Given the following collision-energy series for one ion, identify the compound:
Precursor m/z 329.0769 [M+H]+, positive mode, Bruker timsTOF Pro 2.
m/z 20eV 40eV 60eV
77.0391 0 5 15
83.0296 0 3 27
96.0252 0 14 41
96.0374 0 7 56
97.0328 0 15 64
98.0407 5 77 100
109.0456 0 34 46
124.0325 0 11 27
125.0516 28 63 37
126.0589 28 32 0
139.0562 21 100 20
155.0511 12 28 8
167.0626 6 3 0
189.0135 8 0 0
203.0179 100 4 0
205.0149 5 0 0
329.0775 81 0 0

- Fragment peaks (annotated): 203.0179 C8H8FO3S+, 96.0374 C6H5F+, 77.0391 C6H5+
- Which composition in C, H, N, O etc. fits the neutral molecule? C14H14F2N2O3S
- Identified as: 3-fluoro-N-(3-fluoropyridin-2-yl)-4-methoxy-N,2-dimethylbenzene-1-sulfonamide
- Proposed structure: COc1ccc(S(=O)(=O)N(C)c2ncccc2F)c(C)c1F
